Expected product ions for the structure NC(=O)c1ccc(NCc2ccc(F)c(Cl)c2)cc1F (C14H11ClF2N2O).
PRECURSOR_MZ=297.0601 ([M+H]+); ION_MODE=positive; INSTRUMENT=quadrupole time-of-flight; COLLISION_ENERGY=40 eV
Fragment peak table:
strong (>30%): 143.0067
medium (5-30%): 280.0351
